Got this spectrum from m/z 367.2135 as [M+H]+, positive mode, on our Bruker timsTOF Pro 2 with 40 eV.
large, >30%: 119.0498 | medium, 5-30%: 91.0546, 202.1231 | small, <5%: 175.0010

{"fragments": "202.1231 C13H16NO+, 119.0498 C8H7O+, 91.0546 C7H7+", "formula": "C21H26N4O2", "smiles": "Cc1cc(CNC(=O)C2CCCCN2C(=O)c2ccccc2C)nc(C)n1"}
